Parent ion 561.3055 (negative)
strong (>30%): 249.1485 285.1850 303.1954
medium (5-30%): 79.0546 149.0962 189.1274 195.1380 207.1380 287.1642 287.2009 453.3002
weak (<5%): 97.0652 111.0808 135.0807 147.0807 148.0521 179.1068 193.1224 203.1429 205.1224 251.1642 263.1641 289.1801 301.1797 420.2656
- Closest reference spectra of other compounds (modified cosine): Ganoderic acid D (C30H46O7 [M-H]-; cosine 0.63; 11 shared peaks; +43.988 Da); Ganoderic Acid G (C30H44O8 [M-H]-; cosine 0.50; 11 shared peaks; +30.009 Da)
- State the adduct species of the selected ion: [M+HCOO]-
- Neutral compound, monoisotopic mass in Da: 516.3087
- Formula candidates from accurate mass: C30H44O7 (-2.7 ppm), C22H50FN4O2PS2 (-4.6 ppm), C27H47ClFN2O2P (+4.9 ppm); 83 CHNOPSFCl formulas within 5 ppm
- Based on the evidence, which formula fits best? C30H44O7
- Which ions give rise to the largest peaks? 303.1954 C19H27O3-, 285.1850 C19H25O2-, 249.1485 C15H21O3-
- Assign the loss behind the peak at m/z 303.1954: C12H18O6
- What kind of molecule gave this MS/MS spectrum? Lipids and lipid-like molecules > Prenol lipids
- To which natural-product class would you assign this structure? Terpenoids; Triterpenoids; Lanostane, Tirucallane and Euphane triterpenoids
- Elucidated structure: CC(CC(=O)CC(C)C1CC(=O)C2(C)C3=C(C(=O)CC12C)C1(C)CCC(O)C(C)(C)C1CC3O)C(=O)O
- What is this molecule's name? Ganoderic acid B
- Which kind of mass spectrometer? Orbitrap ID-X
- Which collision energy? NCE 60
